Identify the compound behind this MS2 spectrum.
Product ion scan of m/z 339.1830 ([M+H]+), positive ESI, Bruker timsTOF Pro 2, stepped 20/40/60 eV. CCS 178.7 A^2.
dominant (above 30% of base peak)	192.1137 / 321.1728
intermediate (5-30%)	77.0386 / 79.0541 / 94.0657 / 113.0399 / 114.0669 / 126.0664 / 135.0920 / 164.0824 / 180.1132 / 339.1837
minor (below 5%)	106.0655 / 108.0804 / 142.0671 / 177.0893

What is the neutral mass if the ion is [M+H]+? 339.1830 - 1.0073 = 338.1757 Da.
Of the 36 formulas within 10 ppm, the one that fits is C16H23FN4O3 (+0.9 ppm, RDBE 7).
Peak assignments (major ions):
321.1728 C16H22FN4O2+, loss of water (H2O)
192.1137 C10H14N3O+, loss of C6H10FNO2
126.0664 C5H8N3O+, loss of C11H16FNO2
114.0669 C4H8N3O+, loss of C12H16FNO2
113.0399 C6H6FO+, loss of C10H18N4O2
79.0541 C6H7+, loss of C10H17FN4O3
77.0386 C6H5+, loss of C10H19FN4O3
Putative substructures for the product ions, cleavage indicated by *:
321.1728 *C1CC(c2nn(C)c(=O)n2C)CC1CNC(=O)C(F)=C1CCC1
192.1137 *CC1CC(c2nn(C)c(=O)n2C)CC1*
126.0664 *C(*)c1nn(C)c(=O)n1C
114.0669 *c1nn(C)c(=O)n1C
Hence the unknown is Cn1nc(C2CC(O)C(CNC(=O)C(F)=C3CCC3)C2)n(C)c1=O, corresponding to C16H23FN4O3.
